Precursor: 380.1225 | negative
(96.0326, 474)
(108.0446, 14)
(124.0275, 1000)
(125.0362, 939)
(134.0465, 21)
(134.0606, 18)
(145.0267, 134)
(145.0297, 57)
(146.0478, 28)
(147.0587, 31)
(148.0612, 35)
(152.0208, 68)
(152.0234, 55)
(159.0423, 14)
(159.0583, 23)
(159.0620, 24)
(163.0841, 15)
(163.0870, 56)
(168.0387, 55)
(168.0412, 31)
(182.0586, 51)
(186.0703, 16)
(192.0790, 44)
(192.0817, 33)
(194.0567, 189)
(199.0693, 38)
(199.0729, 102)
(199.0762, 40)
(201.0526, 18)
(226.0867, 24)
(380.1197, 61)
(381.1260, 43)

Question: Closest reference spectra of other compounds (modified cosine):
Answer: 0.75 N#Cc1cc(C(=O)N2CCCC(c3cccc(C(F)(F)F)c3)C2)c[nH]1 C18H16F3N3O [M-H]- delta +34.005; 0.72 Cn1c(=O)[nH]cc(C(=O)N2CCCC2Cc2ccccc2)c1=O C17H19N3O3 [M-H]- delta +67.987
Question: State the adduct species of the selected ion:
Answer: [M-H]-
Question: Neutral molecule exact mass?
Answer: 381.1300
Question: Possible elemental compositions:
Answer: C18H18F3N3O3 (-0.7 ppm), C10H26Cl2FN7OS (+4.5 ppm), C12H21ClFN7O4 (-7.8 ppm); 117 CHNOPSFCl formulas within 10 ppm
Question: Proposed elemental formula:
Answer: C18H18F3N3O3
Question: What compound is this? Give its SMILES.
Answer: Cn1c(=O)[nH]cc(C(=O)N2CCCC(c3cccc(C(F)(F)F)c3)C2)c1=O
Question: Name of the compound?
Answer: 3-methyl-5-{3-[3-(trifluoromethyl)phenyl]piperidine-1-carbonyl}-1,2,3,4-tetrahydropyrimidine-2,4-dione
Question: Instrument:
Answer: Bruker timsTOF Pro 2
Question: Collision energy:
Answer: 60 eV
Question: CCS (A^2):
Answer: 188.7
